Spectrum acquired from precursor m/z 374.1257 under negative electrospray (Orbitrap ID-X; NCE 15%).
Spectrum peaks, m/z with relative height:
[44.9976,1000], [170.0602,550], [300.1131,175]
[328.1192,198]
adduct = [M+HCOO]-
neutral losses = CH2O2 (formic acid from the adduct) to 328.1192
formula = C19H15N5O
name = N-{[1-(pyridin-3-yl)-1H-1,2,3-triazol-4-yl]methyl}naphthalene-1-carboxamide
smiles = O=C(NCc1cn(-c2cccnc2)nn1)c1cccc2ccccc12
